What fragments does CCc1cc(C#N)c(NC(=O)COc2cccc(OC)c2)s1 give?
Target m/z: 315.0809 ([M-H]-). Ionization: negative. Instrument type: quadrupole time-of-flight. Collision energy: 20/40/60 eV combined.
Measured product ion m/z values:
strong (>30%): 315.0814 108.0223 123.0452
medium (5-30%): 150.0258 257.0767 135.0022 117.0454
weak (<5%): 124.0223 136.0229 152.0173 121.0290 80.0275
CCS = 174.4
